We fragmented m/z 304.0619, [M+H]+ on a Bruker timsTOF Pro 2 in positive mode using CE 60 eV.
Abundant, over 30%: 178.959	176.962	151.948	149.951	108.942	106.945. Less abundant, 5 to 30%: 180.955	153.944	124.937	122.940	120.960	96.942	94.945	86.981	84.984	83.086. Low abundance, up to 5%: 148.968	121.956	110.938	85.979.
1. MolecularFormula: C12H15Cl2N3O2
2. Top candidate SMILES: O=C(Cn1ncc(Cl)c(Cl)c1=O)NC1CCCCC1
